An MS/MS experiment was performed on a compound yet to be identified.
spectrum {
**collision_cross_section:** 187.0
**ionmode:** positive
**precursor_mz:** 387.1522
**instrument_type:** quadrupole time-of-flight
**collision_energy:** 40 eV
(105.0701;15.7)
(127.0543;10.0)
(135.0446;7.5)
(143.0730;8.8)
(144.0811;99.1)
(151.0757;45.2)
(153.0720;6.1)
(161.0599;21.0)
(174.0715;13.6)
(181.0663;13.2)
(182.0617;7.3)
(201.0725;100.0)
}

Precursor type [M+H]+; M(neutral) = 387.1522 - 1.0073 = 386.1449 Da.
Formula: C21H20F2N2O3, +1.9 ppm, RDBE 12 (one of 120 candidates at 10 ppm).
Formulas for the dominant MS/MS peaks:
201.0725 C10H11F2O2+, loss of C11H10N2O
161.0599 C10H9O2+, loss of C11H12F2N2O
151.0757 C9H11O2+, loss of C12H10F2N2O
144.0811 C10H10N+, loss of C11H11F2NO3
105.0701 C8H9+, loss of C13H12F2N2O3
Annotated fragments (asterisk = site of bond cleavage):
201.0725 *CCc1ccc(OC(F)F)c(OC)c1
151.0757 *CCc1ccc(O*)c(OC)c1
144.0811 *Nc1cccc2ccccc12
The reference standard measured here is 3-{2-[4-(difluoromethoxy)-3-methoxyphenyl]ethyl}-1-(naphthalen-1-yl)urea, C21H20F2N2O3, COc1cc(CCNC(=O)Nc2cccc3ccccc23)ccc1OC(F)F.
